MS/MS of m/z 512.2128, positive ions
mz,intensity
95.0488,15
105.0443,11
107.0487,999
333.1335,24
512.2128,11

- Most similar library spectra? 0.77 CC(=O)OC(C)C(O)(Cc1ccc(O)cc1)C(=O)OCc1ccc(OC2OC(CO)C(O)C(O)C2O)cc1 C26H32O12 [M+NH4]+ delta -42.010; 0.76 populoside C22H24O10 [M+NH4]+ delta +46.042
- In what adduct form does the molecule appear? [M+NH4]+
- From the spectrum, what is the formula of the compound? C24H30O11
- What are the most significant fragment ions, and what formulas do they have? 107.0487 C7H7O+
- Based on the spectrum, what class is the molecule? Organooxygen compounds / Carbohydrates and carbohydrate conjugates
- Substructures: ester, phenol, alcohol, glycoside, benzene ring
- Structure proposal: CC(O)C(O)(Cc1ccc(O)cc1)C(=O)OCc1ccc(OC2OC(CO)C(O)C(O)C2O)cc1
- Compound: challenge-204
- Which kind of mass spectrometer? Orbitrap ID-X
- Which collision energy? stepped or merged NCE 15/20/60
